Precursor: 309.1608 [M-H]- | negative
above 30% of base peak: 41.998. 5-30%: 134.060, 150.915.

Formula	C19H22N2O2
Fragments	41.998 CNO-
Diagnostic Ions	41.998 = cyanate
Smiles	Cc1cccc(C(=O)NCC(C)NC(=O)c2cccc(C)c2)c1
Name	3-methyl-N-{1-methyl-2-[(3-methylbenzoyl)amino]ethyl}benzamide
Instrument	Orbitrap ID-X
Collision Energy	60% (normalized)
